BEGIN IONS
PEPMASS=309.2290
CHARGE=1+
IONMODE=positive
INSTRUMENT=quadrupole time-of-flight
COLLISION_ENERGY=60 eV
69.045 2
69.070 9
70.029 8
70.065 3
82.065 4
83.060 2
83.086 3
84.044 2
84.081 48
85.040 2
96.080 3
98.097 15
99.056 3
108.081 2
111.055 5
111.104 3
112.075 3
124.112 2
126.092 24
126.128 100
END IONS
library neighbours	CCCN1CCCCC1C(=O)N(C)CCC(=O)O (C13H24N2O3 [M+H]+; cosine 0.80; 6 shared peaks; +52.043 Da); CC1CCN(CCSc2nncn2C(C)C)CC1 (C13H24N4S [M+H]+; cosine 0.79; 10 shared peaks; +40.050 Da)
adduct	[M+H]+
formula	C16H28N4O2
diagnostic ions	84.081 = tetrahydropyridinium (piperidine type)
rdbe	5
smiles	Cc1nnc(C2CN(CCN3CCC(C)CC3)CC(C)O2)o1
